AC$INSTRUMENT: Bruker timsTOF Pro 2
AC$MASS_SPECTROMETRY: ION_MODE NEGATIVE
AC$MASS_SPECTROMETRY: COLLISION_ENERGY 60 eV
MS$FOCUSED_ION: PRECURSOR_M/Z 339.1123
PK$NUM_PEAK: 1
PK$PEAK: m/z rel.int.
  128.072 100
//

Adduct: [M-H]-
Candidate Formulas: C9H18ClF5N6 (-1.7 ppm), C16H21ClN2O4 (+1.7 ppm), C13H22ClF5O2 (-9.6 ppm); 69 CHNOPSFCl formulas within 10 ppm
Formula: C16H21ClN2O4
Fragments: 128.072 C6H10NO2-
Smiles: COc1cc(CCNC(=O)N2CCCC(C(=O)O)C2)ccc1Cl
